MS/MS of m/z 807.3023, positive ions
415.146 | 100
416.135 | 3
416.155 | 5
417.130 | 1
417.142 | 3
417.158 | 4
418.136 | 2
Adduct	[2M+Na]+
Formula	C23H24N2O2S
Instrument	Bruker timsTOF Pro 2
Collision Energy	20 eV
Ccs	280.5
